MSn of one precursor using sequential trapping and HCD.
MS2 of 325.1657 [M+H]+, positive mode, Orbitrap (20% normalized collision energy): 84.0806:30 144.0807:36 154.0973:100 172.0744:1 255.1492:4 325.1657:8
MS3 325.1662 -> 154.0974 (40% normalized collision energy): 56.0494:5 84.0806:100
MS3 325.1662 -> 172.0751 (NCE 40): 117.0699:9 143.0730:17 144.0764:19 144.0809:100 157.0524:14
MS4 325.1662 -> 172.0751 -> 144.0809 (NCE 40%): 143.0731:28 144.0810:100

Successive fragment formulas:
C18H21N4O2+ -(C11H9NO)-> C7H12N3O+
C18H21N4O2+ -(C7H11N3O)-> C11H10NO+ -(CO)-> C10H10N+
Molecular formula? C18H20N4O2
Top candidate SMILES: c1[nH]c2c(C)cccc2c1CC(=O)N1CCCCC1c1ncon1
Can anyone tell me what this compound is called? 2-(7-methyl-1H-indol-3-yl)-1-[2-(1,2,4-oxadiazol-3-yl)piperidin-1-yl]ethan-1-one
